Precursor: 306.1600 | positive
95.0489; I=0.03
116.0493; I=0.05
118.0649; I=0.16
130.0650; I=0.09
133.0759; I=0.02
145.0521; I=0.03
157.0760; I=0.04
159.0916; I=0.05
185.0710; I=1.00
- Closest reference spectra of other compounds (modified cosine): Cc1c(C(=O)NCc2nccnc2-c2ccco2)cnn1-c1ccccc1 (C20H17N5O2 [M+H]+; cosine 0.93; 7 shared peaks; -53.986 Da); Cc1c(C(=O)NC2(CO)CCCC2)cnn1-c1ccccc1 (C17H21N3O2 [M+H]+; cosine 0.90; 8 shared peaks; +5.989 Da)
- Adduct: [M+H]+
- Formulas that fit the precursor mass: C11H20F5N3O (+0.2 ppm), C19H19N3O (-0.3 ppm), C9H17F2N9O (+1.0 ppm), C11H21ClFN7 (-1.2 ppm), C7H22F2N7O2P (-4.4 ppm); 11 CHNOPSFCl formulas within 5 ppm
- What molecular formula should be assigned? C19H19N3O
- Sum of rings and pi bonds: 12
- Structure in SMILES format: CCc1ccccc1NC(=O)c1cnn(-c2ccccc2)c1C
- Name: N-(2-ethylphenyl)-5-methyl-1-phenyl-1H-pyrazole-4-carboxamide
- MS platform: Orbitrap ID-X
- Collision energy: 60% (normalized)
